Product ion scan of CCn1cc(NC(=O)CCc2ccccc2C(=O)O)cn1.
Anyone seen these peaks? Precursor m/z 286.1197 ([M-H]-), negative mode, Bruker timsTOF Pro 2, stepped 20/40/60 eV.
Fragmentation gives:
peak(103.055, 2) "C8H7-"
peak(108.021, 10) "C4H2N3O-"
peak(131.050, 7) "C9H7O-"
peak(169.078, 3)
peak(213.091, 2)
peak(242.131, 100) "C14H16N3O-"
peak(286.121, 19) "C15H16N3O3-"
CCS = 170.6
